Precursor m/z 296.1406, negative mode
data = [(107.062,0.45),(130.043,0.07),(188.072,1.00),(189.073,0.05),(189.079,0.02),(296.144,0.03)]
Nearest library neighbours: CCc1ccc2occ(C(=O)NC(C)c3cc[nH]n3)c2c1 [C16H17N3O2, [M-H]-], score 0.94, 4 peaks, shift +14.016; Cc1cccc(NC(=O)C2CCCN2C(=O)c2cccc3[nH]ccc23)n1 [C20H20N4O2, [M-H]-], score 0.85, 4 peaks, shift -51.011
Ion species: [M-H]-
Predicted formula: C17H19N3O2
Structure, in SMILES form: CCc1ccc2occ(C(=O)NC(C)(C)c3ncc[nH]3)c2c1
Instrument: Bruker timsTOF Pro 2
Energy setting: 20/40/60 eV combined
CCS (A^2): 172.9
